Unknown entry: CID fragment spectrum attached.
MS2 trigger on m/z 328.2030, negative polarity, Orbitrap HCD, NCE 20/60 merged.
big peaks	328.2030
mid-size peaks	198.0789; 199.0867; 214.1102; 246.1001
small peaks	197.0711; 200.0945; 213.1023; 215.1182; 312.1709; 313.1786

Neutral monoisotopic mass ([M-H]-): 328.2030 + 1.0073 = 329.2103 Da
My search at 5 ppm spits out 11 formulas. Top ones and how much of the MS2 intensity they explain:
C19H27N3O2 -0.2 ppm, 93%
C9H25F2N9O2 +1.1 ppm, 49%
C14H28ClN7 +2.4 ppm, 84%
best_formula=C19H27N3O2 ppm_error=-0.2 rdbe=8
Reading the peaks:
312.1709 C18H22N3O2-, loss of CH4
214.1102 C13H14N2O-, loss of C6H12NO
200.0945 C12H12N2O-, loss of C7H14NO
199.0867 C12H11N2O-, loss of C7H15NO
198.0789 C12H10N2O-, loss of C7H16NO
These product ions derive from Cc1[nH]c2ccc(N(C)C)cc2c(=O)c1CN1CC(C)OC(C)C1, molecular formula C19H27N3O2.
